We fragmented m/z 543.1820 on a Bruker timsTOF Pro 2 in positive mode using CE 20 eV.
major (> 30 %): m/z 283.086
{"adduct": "[2M+Na]+", "formula": "C14H13FN2O2", "precursor_ion": "C28H26F2N4NaO4+"}
